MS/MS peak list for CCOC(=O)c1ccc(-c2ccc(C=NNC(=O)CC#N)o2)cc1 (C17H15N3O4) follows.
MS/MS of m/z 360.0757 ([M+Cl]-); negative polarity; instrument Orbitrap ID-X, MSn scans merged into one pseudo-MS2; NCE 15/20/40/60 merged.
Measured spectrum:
'65.9983','100'; '324.0990','57'; '229.0868','18'; '156.0578','10'; '257.0930','6'; '200.0476','5'; '40.0191','4'; '41.9983','3'
